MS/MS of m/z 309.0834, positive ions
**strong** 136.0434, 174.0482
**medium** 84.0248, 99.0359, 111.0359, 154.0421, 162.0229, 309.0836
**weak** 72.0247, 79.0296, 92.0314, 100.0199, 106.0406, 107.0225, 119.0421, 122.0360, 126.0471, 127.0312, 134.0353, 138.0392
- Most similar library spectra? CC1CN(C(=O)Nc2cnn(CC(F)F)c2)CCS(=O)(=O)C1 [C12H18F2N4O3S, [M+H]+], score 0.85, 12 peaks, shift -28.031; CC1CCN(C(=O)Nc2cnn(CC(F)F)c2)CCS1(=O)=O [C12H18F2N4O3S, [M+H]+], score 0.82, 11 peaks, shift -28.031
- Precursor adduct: [M+H]+
- Possible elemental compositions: C10H14F2N4O3S (+2.1 ppm), C14H17N2O2PS (+4.2 ppm), C13H10F6N2 (+4.2 ppm), C13H13FN4O2S (+5.8 ppm), C8H18ClFN2O7 (-8.2 ppm); 69 CHNOPSFCl formulas within 10 ppm
- Which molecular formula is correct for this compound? C10H14F2N4O3S
- Hydrogen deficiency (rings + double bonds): 5
- Output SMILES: O=C(Nc1cnn(CC(F)F)c1)N1CCS(=O)(=O)CC1
- Name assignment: N-[1-(2,2-difluoroethyl)-1H-pyrazol-4-yl]-1,1-dioxo-1lambda6-thiomorpholine-4-carboxamide
- Instrument: Bruker timsTOF Pro 2
- CE: 20/40/60 eV combined
- CCS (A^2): 173.4
